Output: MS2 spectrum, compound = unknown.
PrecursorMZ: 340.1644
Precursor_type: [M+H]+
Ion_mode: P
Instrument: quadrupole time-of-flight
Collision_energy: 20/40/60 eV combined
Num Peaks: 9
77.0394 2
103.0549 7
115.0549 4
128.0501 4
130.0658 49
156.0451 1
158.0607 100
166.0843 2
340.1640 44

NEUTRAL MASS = 339.1558
PRECURSOR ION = C17H21F3N3O+
FRAGMENTS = 158.0607 C10H8NO+
FORMULA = C17H20F3N3O
RDBE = 8
GROUPS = phenol, secondary amine, tertiary amine, benzene ring, pyridine, pyrrolidine, trifluoromethyl
SMILES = Oc1nc2ccccc2cc1CNCC1CCN(CC(F)(F)F)C1
